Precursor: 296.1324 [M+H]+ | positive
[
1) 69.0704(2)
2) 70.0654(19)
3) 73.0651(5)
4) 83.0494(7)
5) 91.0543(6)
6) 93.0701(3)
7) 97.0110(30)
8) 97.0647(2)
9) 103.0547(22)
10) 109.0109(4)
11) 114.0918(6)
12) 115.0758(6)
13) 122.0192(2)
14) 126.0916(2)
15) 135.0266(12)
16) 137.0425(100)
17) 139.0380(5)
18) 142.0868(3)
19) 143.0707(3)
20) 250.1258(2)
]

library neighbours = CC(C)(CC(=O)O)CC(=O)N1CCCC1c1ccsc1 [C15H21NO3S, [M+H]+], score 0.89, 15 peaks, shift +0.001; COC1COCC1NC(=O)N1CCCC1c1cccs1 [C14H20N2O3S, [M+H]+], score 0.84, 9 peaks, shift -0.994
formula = C15H21NO3S
precursor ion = C15H22NO3S+
diagnostic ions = 70.0654 = pyrrolinium (proline/pyrrolidine immonium)
rdbe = 6
smiles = CC(C)(CC(=O)O)CC(=O)N1CCCC1c1cccs1
instrument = Bruker timsTOF Pro 2
collision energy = 40 eV
ccs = 163.7
